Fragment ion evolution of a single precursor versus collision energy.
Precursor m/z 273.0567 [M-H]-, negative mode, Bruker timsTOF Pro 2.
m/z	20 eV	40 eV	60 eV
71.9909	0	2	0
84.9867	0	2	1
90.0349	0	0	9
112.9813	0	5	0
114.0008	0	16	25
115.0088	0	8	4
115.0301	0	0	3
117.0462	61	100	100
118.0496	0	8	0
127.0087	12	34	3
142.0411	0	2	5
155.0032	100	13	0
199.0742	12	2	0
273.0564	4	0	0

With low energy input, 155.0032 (C4H3N4OS-) is the prominent product ion; with high energy input, 117.0462 (C7H5N2-) is.
Q: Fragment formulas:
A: 155.0032 C4H3N4OS-, 127.0087 C3H3N4S-, 117.0462 C7H5N2-
Q: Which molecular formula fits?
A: C11H10N6OS
Q: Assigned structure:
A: N#Cc1ccc(NC(=O)CSc2nnc(N)[nH]2)cc1
